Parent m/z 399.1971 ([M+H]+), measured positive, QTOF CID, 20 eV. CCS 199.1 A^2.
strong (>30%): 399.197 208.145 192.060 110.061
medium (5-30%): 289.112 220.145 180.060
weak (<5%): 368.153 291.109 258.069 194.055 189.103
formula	C20H26N6OS
smiles	CCc1nc(NCC2CC(=O)N(C)C2c2c(C)nn(C)c2C)c2ccsc2n1
